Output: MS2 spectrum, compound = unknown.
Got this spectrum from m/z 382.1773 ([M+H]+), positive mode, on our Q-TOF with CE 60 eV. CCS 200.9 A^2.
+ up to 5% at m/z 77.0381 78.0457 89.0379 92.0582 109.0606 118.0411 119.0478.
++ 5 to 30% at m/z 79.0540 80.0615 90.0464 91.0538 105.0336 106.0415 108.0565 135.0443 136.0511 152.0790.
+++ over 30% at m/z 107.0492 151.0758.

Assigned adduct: [M+H]+. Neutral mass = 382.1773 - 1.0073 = 381.1700 Da.
My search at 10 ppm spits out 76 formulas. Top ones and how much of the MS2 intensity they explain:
C18H24FN3O5 +0.1 ppm, 100%
C14H23N9O2S +1.3 ppm, 100%
C21H23N3O4 +3.1 ppm, 100%
Candidate C21H23N3O4 preferred (+3.1 ppm, RDBE 12); candidates such as C18H24FN3O5 achieve the same coverage only with more heteroatom kinds.
How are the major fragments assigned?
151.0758 C9H11O2+, loss of C12H13N3O2
135.0443 C8H7O2+, loss of C13H17N3O2
108.0565 C5H6N3+, loss of C16H18O4
107.0492 C7H7O+, loss of C14H17N3O3; hydroxybenzyl
106.0415 C5H4N3+, loss of C16H20O4
105.0336 C7H5O+, loss of C14H19N3O3
91.0538 C7H7+, loss of C14H17N3O4; benzyl/tropylium
90.0464 C7H6+, loss of C14H18N3O4
79.0540 C6H7+, loss of C15H17N3O4
Likely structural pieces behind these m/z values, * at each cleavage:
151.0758 *Cc1ccc(OC)c(OC)c1
135.0443 *c1ccc(OC)c(OC)c1
79.0540 *c1ccc(*)cc1
Output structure CCOc1ccc(-n2ccnc(NCc3ccc(OC)c(OC)c3)c2=O)cc1, formula C21H23N3O4.
